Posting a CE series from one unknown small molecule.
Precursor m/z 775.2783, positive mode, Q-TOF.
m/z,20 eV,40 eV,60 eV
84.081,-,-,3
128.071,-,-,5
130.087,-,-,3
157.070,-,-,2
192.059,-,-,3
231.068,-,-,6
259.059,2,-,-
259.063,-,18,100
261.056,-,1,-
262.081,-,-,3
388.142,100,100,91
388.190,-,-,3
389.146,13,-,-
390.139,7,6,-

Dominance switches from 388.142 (C20H23ClN3O3+) to 259.063 (C14H12ClN2O+) across the collision energy range.
Adduct	[2M+H]+
Fragments	388.142 C20H23ClN3O3+, 259.063 C14H12ClN2O+
Formula	C20H22ClN3O3
Smiles	Cc1ccc(-n2ncc(C(=O)N3CCC(C(=O)O)CC3)c2C2CC2)cc1Cl
